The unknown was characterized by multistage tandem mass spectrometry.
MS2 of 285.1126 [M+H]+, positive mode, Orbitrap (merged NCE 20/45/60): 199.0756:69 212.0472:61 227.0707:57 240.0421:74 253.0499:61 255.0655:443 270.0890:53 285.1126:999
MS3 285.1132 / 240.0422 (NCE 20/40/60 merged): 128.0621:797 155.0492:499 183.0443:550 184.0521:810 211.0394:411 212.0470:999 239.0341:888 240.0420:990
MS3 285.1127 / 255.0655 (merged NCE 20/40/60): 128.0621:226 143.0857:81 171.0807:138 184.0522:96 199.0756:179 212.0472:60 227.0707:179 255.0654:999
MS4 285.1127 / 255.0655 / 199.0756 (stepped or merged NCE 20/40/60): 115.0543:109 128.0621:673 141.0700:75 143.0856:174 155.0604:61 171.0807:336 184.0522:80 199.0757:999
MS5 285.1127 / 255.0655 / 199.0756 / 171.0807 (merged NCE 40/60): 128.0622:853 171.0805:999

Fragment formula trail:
C17H17O4+, minus C3H9 gives C14H8O4+
C17H17O4+, minus C2H6 gives C15H11O4+, minus C2O2 gives C13H11O2+, minus CO gives C12H11O+
Empirical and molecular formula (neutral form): C17H16O4. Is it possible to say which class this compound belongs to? Coumarins and derivatives / Furanocoumarins. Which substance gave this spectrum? Benahorin. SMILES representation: C=CC(C)(C)c1c2ccoc2c(OC)c2oc(=O)ccc12.
